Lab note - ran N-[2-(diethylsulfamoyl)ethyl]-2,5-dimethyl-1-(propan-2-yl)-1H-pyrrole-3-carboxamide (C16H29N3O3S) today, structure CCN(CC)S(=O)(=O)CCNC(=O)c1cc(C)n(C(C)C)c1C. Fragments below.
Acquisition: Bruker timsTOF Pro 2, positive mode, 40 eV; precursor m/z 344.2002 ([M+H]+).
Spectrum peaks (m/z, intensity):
mz,intensity,formula
122.061,67,C7H8NO+
164.108,100,C10H14NO+
207.150,8,C12H19N2O+
Ion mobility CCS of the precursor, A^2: 185.5
